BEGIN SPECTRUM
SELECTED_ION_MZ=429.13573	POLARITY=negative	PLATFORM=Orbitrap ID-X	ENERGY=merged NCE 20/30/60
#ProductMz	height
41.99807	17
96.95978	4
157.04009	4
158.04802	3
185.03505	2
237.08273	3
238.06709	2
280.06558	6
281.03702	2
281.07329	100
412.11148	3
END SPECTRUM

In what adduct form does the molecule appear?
[M-H]-
Anyone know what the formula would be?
C24H19FN4O3
Deduced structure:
NC(=O)Nc1ccc(CNC(=O)c2ccccc2-c2ncc(-c3ccc(F)cc3)o2)cc1
